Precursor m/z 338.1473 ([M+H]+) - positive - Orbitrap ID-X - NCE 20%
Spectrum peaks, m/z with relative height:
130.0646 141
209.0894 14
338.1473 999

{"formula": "C17H18F3N3O", "rdbe": "9", "smiles": "CC1CN(C(=O)c2ccnc3ccccc23)CCN1CC(F)(F)F"}
